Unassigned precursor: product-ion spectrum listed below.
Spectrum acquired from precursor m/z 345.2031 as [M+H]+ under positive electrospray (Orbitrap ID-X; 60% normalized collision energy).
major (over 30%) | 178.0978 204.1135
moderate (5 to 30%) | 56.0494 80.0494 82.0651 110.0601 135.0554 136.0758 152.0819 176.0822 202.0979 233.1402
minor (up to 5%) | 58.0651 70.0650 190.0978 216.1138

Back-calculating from [M+H]+, 345.2031 - 1.0073 yields a neutral mass of 344.1958 Da.
Mass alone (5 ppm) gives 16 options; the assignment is C17H24N6O2, error -0.7 ppm, RDBE 9.
Which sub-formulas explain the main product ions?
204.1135 C11H14N3O+, loss of C6H11N3O
178.0978 C9H12N3O+, loss of C8H13N3O
176.0822 C9H10N3O+, loss of C8H15N3O
152.0819 C7H10N3O+, loss of C10H15N3O
110.0601 C6H8NO+, loss of C11H17N5O
82.0651 C5H8N+, loss of C12H17N5O2
56.0494 C3H6N+, loss of C14H19N5O2
For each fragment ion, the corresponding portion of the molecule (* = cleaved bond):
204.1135 *CCN(CC*)c1nc(C2CC2)cc(=O)[nH]1
The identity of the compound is CC(C)c1noc(CN2CCN(c3nc(C4CC4)cc(=O)[nH]3)CC2)n1, formula C17H24N6O2.
